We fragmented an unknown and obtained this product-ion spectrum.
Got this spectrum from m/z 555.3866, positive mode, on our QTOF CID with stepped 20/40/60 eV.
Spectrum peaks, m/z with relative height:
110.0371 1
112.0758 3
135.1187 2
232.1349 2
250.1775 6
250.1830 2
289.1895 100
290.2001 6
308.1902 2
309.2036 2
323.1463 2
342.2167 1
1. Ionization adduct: [2M+Na]+
2. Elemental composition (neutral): C15H26N2O2
3. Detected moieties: alcohol, urea
4. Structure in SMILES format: CC(C)(CO)NC(=O)NC12CC3CC(CC(C3)C1)C2
